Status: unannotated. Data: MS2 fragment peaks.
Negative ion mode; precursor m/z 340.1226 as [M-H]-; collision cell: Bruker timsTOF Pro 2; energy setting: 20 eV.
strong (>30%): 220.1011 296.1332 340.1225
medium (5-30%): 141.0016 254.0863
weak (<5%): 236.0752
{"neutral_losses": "CO2 (carbon dioxide) to 296.1332", "formula": "C16H23NO5S", "smiles": "O=C(O)c1cccc(S(=O)(=O)N2CCCC(OCCC)CC2)c1"}
